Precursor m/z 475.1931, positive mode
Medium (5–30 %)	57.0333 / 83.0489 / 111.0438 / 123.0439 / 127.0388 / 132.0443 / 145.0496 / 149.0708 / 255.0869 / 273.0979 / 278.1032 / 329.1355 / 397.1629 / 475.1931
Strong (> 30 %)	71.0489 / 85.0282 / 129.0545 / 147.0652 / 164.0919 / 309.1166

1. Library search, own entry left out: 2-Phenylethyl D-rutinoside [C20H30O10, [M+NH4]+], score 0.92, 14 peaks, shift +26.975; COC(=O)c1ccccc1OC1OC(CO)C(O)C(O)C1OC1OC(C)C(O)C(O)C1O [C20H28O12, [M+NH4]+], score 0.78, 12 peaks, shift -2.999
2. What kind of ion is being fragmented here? [M+NH4]+
3. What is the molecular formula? C20H27NO11
4. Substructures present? phenol, alcohol, nitrile, glycoside, benzene ring
5. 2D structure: C1(C)OC(OC2C(OC(C#N)c3ccc(O)cc3)OC(CO)C(O)C2O)C(O)C(O)C1O
6. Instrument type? Orbitrap ID-X
7. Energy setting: merged NCE 15/20/60
